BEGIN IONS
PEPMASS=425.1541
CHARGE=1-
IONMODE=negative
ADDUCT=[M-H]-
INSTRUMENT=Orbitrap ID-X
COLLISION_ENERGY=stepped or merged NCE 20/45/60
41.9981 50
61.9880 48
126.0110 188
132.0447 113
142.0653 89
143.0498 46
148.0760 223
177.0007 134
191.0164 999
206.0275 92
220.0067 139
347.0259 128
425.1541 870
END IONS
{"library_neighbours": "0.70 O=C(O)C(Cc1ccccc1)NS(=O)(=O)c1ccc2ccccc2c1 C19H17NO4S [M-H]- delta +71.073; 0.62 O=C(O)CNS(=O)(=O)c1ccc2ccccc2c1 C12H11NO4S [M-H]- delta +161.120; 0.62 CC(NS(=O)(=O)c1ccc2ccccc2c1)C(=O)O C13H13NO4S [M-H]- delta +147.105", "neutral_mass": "426.1613", "formula": "C23H26N2O4S", "fragments": "206.0275 C10H8NO2S-; 191.0164 C10H7O2S-; 148.0760 C9H10NO-; 142.0653 C10H8N-; 132.0447 C8H6NO-", "groups": "methoxy, tertiary amine, sulfonamide, benzene ring, morpholine", "smiles": "COc1cccc(C(CNS(=O)(=O)c2cccc3ccccc23)N2CCOCC2)c1"}
